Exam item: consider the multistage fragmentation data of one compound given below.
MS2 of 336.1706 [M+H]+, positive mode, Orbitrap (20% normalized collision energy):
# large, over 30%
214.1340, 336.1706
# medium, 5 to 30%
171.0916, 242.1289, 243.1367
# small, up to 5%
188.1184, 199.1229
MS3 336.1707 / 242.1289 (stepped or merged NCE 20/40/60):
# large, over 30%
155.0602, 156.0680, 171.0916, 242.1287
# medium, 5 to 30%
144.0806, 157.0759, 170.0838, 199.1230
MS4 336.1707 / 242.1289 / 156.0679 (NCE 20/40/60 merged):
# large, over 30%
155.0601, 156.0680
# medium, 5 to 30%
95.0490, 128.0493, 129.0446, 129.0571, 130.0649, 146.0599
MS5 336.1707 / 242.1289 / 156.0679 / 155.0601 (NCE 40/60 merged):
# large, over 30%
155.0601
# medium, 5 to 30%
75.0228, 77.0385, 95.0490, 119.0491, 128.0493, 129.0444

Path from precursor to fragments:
C20H22N3O2+, minus C6H6O gives C14H16N3O+, minus C4H8NO gives C10H8N2+, minus H gives C10H7N2+
FORMULA: C20H21N3O2
SMILES: Cc1c(C=NNC(=O)C(C)Oc2ccccc2)c2ccccc2n1C
NAME: N'-[(1,2-dimethyl-1H-indol-3-yl)methylene]-2-phenoxypropanohydrazide
